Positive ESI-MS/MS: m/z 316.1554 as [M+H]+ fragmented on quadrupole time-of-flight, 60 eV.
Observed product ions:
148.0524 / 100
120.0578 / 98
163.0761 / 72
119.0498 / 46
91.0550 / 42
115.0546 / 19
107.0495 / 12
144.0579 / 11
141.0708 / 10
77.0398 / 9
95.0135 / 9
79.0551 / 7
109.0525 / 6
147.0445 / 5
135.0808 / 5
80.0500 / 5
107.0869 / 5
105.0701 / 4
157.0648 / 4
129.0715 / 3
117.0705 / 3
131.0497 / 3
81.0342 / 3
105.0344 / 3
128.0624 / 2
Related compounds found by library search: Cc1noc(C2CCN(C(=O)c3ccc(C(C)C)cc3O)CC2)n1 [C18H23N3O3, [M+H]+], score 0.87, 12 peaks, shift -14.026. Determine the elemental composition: C18H21NO4. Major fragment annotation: 163.0761 C10H11O2+; 148.0524 C9H8O2+; 120.0578 C8H8O+. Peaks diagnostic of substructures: 91.0550 = benzyl/tropylium; 77.0398 = phenyl. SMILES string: CC(C)c1ccc(C(=O)N2CCOC(c3ccco3)C2)c(O)c1.
